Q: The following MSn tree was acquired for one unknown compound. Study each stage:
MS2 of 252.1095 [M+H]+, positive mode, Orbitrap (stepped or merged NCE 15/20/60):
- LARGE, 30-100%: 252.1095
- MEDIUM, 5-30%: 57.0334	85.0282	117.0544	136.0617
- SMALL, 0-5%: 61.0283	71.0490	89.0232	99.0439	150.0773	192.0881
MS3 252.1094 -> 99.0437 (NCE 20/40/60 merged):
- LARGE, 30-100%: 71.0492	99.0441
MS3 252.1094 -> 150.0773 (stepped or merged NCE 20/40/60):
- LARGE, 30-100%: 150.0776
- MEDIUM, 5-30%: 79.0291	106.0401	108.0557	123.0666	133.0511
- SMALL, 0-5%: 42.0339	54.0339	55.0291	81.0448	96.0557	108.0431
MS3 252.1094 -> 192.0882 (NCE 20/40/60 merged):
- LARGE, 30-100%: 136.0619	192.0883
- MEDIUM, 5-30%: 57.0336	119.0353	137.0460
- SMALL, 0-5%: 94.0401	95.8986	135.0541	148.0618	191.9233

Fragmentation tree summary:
C10H14N5O3+ -(C5H7N5O)-> C5H7O2+
C10H14N5O3+ -(C4H6O3)-> C6H8N5+
C10H14N5O3+ -(C2H4O2)-> C8H10N5O+
What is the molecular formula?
C10H13N5O3
Compound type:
Imidazopyrimidines / Purines and purine derivatives
What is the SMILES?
c1(N)ncnc2c1ncn2CCC(O)C(=O)OC
